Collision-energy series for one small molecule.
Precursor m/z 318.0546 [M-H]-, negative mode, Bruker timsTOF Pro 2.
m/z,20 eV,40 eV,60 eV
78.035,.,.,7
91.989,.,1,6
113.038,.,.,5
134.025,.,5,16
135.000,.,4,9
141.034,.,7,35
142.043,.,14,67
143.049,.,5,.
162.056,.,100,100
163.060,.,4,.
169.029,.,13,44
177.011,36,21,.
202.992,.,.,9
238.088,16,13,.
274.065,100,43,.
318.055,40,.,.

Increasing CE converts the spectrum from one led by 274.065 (C15H13ClNO2-) to one led by 162.056 (C9H8NO2-).
{"fragments": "274.065 C15H13ClNO2-, 238.088 C15H12NO2-, 177.011 C10H6ClO-, 169.029 C11H5O2-, 162.056 C9H8NO2-, 141.034 C10H5O-, 134.025 C7H4NO2-", "formula": "C16H14ClNO4", "smiles": "c1(Cl)ccccc1-c1ccc(C(=O)N2CCCC2C(=O)O)o1"}
